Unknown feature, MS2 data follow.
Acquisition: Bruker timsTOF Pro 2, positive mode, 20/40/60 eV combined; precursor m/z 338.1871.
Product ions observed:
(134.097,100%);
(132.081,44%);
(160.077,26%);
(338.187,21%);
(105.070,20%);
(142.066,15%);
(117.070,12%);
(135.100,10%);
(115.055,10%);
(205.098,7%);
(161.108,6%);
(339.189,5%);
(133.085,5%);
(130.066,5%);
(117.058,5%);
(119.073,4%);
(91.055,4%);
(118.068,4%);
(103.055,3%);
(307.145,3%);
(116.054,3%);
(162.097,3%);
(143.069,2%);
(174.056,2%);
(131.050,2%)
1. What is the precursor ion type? [M+H]+
2. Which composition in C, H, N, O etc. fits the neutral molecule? C20H23N3O2
3. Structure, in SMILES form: CNC(=O)c1cccc(CCNC(=O)N2CCc3ccccc3C2)c1
